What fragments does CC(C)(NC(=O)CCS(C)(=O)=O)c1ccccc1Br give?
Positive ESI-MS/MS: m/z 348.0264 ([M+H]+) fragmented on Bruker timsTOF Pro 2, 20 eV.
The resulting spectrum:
73.0286 ... 5 / 135.0115 ... 67 / 152.0385 ... 100 / 168.9650 ... 11 / 196.9972 ... 32.
Collision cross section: 164.9
